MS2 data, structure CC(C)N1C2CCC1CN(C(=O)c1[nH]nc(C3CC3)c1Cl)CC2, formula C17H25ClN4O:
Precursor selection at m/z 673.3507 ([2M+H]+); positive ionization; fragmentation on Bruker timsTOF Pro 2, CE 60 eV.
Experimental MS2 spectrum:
strong (>30%): 295.1315 [C14H20ClN4O+] 337.1792 [C17H26ClN4O+]
medium (5-30%): 110.0966 [C7H12N+] 126.1281 [C8H16N+] 169.0148
CCS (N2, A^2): 268.1
